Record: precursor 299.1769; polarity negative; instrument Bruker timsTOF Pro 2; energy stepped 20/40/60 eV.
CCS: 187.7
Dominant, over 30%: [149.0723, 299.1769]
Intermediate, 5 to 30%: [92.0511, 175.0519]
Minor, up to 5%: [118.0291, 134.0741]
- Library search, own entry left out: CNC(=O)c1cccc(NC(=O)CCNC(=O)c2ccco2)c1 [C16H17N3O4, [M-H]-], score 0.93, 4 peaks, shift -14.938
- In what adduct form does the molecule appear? [M-H]-
- Possible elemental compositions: C9H26FN6O2P (+1.0 ppm), C18H24N2O2 (+1.3 ppm), C13H27F3N2S (-1.8 ppm), C8H22F2N8O2 (+2.7 ppm); 17 CHNOPSFCl formulas within 10 ppm
- Suggest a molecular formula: C18H24N2O2
- In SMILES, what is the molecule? CNC(=O)c1cccc(NC(=O)C2C(C=C(C)C)C2(C)C)c1
